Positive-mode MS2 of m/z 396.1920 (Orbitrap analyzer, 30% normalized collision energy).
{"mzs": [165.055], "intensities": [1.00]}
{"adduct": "[M+H]+", "candidate_formulas": "C13H27FN7O4P (+0.3 ppm), C22H25N3O4 (+0.5 ppm), C15H27F6N3S (+4.4 ppm); 43 CHNOPSFCl formulas within 5 ppm", "formula": "C22H25N3O4", "class": "Diazinanes / Piperazines", "groups": "amide, lactam, methoxy, aniline nitrogen, benzene ring, piperazine", "name": "vesnarinone", "smiles": "COc1ccc(C(=O)N2CCN(c3ccc4c(c3)CCC(=O)N4)CC2)cc1OC"}
